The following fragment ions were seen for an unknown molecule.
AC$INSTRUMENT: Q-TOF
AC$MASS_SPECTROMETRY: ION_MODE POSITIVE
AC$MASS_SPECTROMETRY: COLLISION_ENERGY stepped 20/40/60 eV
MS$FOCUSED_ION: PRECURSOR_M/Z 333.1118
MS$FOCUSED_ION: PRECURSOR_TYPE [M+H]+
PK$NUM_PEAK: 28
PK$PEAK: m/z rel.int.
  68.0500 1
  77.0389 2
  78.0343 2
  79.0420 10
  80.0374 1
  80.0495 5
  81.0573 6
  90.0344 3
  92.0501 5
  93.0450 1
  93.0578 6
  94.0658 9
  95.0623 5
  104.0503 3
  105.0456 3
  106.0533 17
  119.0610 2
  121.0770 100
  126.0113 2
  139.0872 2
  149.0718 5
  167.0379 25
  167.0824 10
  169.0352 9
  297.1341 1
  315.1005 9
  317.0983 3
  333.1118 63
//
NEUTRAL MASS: 332.1040
PRECURSOR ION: C16H18ClN4O2+
FRAGMENTS: 315.1005 C16H16ClN4O+; 167.0379 C8H8ClN2+; 149.0718 C8H9N2O+; 106.0533 C6H6N2+; 79.0420 C5H5N+
NEUTRAL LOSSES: H2O (water) to 315.1005
DIAGNOSTIC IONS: 77.0389 = phenyl
FORMULA: C16H17ClN4O2
RDBE: 10
GROUPS: amide, benzene ring, pyridine, aryl chloride
SMILES: Clc1cc(NC(C)=O)ccc1NC(=O)c1cc(N(C)C)ccn1
